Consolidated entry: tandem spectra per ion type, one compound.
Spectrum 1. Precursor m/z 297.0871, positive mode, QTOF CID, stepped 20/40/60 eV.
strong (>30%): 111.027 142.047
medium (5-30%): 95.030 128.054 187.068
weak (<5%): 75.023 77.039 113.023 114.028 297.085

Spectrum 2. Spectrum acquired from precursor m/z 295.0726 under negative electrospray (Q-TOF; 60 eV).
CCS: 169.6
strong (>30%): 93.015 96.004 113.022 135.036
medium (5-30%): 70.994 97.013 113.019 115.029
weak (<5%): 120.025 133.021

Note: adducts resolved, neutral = 296.0798 from 297.0871 as [M+H]+, 296.0799 from 295.0726 as [M-H]-.
1. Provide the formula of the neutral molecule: C14H14F2N2OS
2. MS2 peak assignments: from the [M+H]+ precursor, 187.068 C8H9F2N2O+, 142.047 C7H6F2N+, 114.028 C6H4F2+, 77.039 C6H5+, 75.023 C6H3+
3. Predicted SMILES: O=C(CNc1cc(F)ccc1F)NCCc1cccs1
